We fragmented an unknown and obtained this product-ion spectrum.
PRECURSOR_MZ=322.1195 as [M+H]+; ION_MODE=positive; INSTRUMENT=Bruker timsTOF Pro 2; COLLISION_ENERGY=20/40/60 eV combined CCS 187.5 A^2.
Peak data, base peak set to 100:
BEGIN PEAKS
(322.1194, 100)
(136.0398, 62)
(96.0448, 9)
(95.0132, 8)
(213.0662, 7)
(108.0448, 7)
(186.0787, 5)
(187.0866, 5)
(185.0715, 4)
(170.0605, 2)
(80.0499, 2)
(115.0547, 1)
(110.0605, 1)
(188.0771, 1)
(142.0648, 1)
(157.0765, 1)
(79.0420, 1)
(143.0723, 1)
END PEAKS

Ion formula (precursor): C18H16N3O3+. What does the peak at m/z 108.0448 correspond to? C6H6NO+. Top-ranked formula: C18H15N3O3. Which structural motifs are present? amide; benzene ring; pyridine. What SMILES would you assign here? Cn1cc(C(=O)Nc2cccc(Oc3ccncc3)c2)ccc1=O.
